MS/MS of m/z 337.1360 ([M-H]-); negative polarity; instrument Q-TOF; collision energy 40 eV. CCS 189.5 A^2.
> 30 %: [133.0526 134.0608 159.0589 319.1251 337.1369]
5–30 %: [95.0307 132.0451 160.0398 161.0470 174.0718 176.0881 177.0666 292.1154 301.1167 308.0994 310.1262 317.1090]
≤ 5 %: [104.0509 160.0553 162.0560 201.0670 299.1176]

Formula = C20H19FN2O2
Neutral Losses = H2O (water) to 319.1251
Smiles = O=C(c1cc2c([nH]c1=O)CCC2)N1CC=C(c2ccc(F)cc2)CC1
Name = 3-[4-(4-fluorophenyl)-1,2,3,6-tetrahydropyridine-1-carbonyl]-1H,2H,5H,6H,7H-cyclopenta[b]pyridin-2-one
